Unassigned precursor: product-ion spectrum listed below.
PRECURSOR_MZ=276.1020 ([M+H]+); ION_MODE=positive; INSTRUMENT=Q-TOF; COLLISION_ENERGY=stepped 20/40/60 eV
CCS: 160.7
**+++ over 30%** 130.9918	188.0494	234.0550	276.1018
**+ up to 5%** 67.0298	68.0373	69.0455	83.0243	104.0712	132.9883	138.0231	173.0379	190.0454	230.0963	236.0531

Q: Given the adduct [M+H]+, what is the neutral mass? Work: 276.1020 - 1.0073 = 275.0947 Da.
Considering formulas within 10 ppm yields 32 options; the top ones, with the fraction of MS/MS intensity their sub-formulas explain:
C10H17N3O4S +2.7 ppm, 97%
C9H19ClFNO5 +4.2 ppm, 89%
C8H19FNO6P +4.8 ppm, 91%
C11H10FN7O +6.0 ppm, 78%
C7H15F2N3O6 +6.7 ppm, 90%
A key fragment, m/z 69.0455, matches C3H5N2+ derived from C10H17N3O4S and has no counterpart in C8H19FNO6P.
Note: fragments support C10H17N3O4S best. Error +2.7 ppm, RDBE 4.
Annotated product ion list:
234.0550 C7H12N3O4S+, loss of propene (C3H6)
230.0963 C9H16N3O2S+, loss of formic acid (or H2O + CO) (CH2O2)
188.0494 C6H10N3O2S+, loss of C4H8O2
138.0231 C3H8NO3S+, loss of C7H10N2O
130.9918 C3H3N2O2S+, loss of C7H15NO2
104.0712 C4H10NO2+, loss of C6H8N2O2S
The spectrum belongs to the C10H17N3O4S compound CC(C(=O)O)N(C)S(=O)(=O)c1cnn(C(C)C)c1.
